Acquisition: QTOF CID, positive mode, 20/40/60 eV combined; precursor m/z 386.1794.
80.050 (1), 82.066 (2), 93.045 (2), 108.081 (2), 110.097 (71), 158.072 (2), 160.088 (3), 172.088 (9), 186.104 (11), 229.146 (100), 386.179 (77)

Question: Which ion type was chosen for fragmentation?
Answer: [M+H]+
Question: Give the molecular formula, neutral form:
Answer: C20H21F2N5O
Question: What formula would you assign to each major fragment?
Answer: 110.097 C7H12N+
Question: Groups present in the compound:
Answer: amide; tertiary amine; benzene ring; pyridine; piperidine; aryl fluoride
Question: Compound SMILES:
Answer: CC(C(=O)Nc1ccc(F)cc1F)N1CCC(c2nnc3ccccn23)CC1
